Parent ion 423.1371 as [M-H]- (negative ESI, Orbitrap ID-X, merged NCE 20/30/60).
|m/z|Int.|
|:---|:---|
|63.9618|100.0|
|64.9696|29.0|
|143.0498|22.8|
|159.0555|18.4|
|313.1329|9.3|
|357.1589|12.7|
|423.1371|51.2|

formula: C23H24N2O4S
smiles: CCOc1ccc2ccccc2c1C(=O)Nc1ccc(N2CCCCS2(=O)=O)cc1
